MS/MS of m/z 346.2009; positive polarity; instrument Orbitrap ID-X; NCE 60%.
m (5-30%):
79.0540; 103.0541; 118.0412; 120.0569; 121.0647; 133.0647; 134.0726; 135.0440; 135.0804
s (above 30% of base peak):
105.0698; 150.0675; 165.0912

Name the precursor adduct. [M+H]+
Give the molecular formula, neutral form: C20H27NO4
What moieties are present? alcohol; methoxy; secondary amine; benzene ring
Structure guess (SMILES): COc1ccc(CCNCC(O)COc2cccc(C)c2)cc1OC
Library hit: Bevantolol
